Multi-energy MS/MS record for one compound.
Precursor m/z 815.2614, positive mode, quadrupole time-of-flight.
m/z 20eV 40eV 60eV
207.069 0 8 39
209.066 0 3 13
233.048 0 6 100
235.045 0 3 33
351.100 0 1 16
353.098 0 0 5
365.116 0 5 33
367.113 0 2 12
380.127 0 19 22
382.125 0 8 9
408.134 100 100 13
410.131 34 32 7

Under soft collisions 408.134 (C20H19ClN7O+) leads; under hard collisions 233.048 (C12H10ClN2O+) leads.
ADDUCT	[2M+H]+
FRAGMENTS	408.134 C20H19ClN7O+, 233.048 C12H10ClN2O+, 207.069 C11H12ClN2+
FORMULA	C20H18ClN7O
SMILES	CCc1c(C(=O)Nc2cccc(-c3nnnn3C)c2)cnn1-c1cccc(Cl)c1
